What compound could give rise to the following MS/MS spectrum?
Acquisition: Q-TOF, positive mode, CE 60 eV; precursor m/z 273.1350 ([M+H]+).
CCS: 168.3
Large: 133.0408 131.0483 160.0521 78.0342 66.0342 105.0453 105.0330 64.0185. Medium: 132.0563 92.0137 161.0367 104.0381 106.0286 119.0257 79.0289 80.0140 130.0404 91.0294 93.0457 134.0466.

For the [M+H]+ case the neutral comes to 273.1350 - 1.0073 = 272.1277 Da.
20 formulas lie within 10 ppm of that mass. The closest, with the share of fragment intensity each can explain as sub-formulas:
C14H16N4O2 +1.5 ppm, 100%
C11H17FN4O3 -2.7 ppm, 65%
C9H17ClN8 +4.6 ppm, 75%
C12H21N2O3P -4.6 ppm, 70%
Since C14H16N4O2 explains more fragment intensity than any rival, it was chosen (+1.5 ppm, RDBE 9).
Reading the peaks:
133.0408 C7H5N2O+, loss of C7H12N2O
119.0257 C6H3N2O+, loss of C8H14N2O
106.0286 C6H4NO+, loss of C8H13N3O
105.0453 C6H5N2+, loss of C8H12N2O2
104.0381 C6H4N2+, loss of C8H13N2O2
Structural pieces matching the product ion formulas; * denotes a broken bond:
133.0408 *c1cnc2onc(C)c2c1
119.0257 *c1cnc2onc(*)c2c1
Correct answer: Cc1noc2ncc(-c3nnc(CC(C)(C)C)o3)cc12 with formula C14H16N4O2
